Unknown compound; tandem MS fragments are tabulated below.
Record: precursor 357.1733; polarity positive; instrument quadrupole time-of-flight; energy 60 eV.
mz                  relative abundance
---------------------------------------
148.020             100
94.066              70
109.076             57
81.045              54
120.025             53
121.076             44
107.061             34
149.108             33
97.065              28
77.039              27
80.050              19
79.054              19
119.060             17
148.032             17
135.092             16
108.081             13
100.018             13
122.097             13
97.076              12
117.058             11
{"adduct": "[M+H]+", "neutral_mass": "356.1649", "precursor_ion": "C19H22FN4O2+", "fragments": "148.020 C8H3FNO+, 120.025 C7H3FN+, 109.076 C6H9N2+, 94.066 C6H8N+, 81.045 C4H5N2+", "diagnostic_ions": "77.039 = phenyl", "formula": "C19H21FN4O2", "rdbe": "11", "groups": "amide, nitrile, benzene ring, pyrazole, aryl fluoride", "smiles": "CCn1cc(C2OCCCC2CNC(=O)c2ccc(F)c(C#N)c2)cn1"}
